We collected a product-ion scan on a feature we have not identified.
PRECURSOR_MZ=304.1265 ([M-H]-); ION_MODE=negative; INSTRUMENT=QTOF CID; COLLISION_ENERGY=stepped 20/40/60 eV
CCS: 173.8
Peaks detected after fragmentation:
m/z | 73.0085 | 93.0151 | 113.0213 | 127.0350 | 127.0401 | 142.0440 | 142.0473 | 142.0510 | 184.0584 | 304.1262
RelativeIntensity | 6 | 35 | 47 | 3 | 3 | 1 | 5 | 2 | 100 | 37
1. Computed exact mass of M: 305.1340
2. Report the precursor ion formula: C16H16F2N3O-
3. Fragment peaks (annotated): 184.0584 C9H8F2NO-, 142.0473 C7H6F2N-, 113.0213 C6H3F2-, 93.0151 C6H2F-, 73.0085 C6H-
4. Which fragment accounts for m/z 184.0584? C9H8F2NO-
5. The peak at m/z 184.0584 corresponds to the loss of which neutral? C7H8N2
6. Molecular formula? C16H17F2N3O
7. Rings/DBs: 9
8. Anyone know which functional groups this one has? amide; secondary amine; benzene ring; pyridine; aryl fluoride
9. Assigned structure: CC(NCC(=O)NCc1cc(F)cc(F)c1)c1ccncc1
